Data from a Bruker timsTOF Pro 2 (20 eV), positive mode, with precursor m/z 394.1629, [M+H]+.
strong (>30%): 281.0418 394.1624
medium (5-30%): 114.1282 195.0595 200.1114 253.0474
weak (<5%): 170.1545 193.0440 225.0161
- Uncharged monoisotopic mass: 393.1545
- Precursor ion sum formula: C19H28N3O2S2+
- Key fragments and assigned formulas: 281.0418 C12H13N2O2S2+; 253.0474 C11H13N2OS2+; 200.1114 C10H18NOS+; 195.0595 C9H11N2OS+; 193.0440 C9H9N2OS+; 114.1282 C7H16N+
- Assign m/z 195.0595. C9H11N2OS+
- For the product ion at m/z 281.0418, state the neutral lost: C7H15N
- Which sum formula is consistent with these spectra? C19H27N3O2S2
- Ring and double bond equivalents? 8
- Does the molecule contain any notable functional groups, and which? amide, thioether, piperidine, thiophene, pyrimidine
- Assigned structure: Cc1sc2nc(CSC(C)C(=O)N3CCC(C)CC3C)[nH]c(=O)c2c1C
